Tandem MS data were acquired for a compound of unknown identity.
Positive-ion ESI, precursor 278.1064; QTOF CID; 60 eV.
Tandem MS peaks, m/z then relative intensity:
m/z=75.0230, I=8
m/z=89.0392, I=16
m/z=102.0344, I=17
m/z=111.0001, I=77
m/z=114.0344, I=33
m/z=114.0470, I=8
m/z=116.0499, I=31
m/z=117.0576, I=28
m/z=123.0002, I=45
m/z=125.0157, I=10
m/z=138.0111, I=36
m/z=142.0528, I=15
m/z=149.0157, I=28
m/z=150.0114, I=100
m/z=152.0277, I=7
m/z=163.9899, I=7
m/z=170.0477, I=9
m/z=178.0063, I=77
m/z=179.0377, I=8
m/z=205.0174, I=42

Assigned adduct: [M+H]+. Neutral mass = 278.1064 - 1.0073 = 277.0991 Da.
Formula: C14H16ClN3O, +3.4 ppm, RDBE 8 (one of 26 candidates at 10 ppm).
What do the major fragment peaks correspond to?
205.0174 C10H6ClN2O+, loss of C4H11N
179.0377 C9H8ClN2+, loss of C5H9NO
142.0528 C9H6N2+, loss of C5H11ClNO
125.0157 C7H6Cl+, loss of C7H11N3O; chlorobenzyl
111.0001 C6H4Cl+, loss of C8H13N3O
102.0344 C7H4N+, loss of C7H13ClN2O
75.0230 C6H3+, loss of C8H14ClN3O
Candidate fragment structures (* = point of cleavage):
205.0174 *C(=O)c1cn(*)nc1-c1ccccc1Cl
179.0377 *c1cn(*)nc1-c1ccccc1Cl
111.0001 *c1ccccc1Cl
75.0230 *c1ccccc1*
This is 1-tert-butyl-3-(2-chlorophenyl)-1H-pyrazole-4-carboxamide (C14H16ClN3O): CC(C)(C)n1cc(C(N)=O)c(-c2ccccc2Cl)n1
